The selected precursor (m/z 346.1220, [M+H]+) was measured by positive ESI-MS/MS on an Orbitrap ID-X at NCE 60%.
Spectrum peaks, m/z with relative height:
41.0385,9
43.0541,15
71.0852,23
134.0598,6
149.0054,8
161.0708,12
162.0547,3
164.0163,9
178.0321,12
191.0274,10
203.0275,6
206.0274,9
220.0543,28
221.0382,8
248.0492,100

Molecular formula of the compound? C17H19N3O3S
Please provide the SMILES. CCC(CC)C(=O)Nc1nc(-c2ccc3c(c2)NC(=O)CO3)cs1
